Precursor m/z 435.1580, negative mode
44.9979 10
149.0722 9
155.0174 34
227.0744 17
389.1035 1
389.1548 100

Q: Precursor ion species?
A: [M+HCOO]-
Q: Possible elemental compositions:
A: C13H29ClFN4O4P (-0.3 ppm), C11H25F2N6O5P (+1.5 ppm), C21H19FN6O (-1.6 ppm), C23H22N2O4 (+4.7 ppm); 56 CHNOPSFCl formulas within 5 ppm
Q: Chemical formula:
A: C21H19FN6O
Q: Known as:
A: 3-{[2-(4-FLUOROPHENYL)IMIDAZO[1,2-A]PYRAZIN-3-YL]AMINO}-N-[(PYRIDIN-2-YL)METHYL]PROPANAMIDE
Q: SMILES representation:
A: O=C(CCNc1c(-c2ccc(F)cc2)nc2cnccn12)NCc1ccccn1
Q: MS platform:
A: Orbitrap ID-X
Q: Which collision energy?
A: NCE 20%
